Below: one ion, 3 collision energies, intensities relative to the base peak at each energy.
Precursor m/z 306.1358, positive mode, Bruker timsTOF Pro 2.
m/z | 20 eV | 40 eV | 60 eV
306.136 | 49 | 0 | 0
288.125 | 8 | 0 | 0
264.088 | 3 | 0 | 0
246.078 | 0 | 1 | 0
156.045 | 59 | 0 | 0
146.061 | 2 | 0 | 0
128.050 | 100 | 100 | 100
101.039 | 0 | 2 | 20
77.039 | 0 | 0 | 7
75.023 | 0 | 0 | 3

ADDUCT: [M+H]+
FRAGMENTS: 156.045 C10H6NO+; 128.050 C9H6N+
FORMULA: C17H15N5O
SMILES: CC(C)n1cc(C#N)c(NC(=O)c2ccc3ccccc3n2)n1
NAME: N-[4-cyano-1-(propan-2-yl)-1H-pyrazol-3-yl]quinoline-2-carboxamide
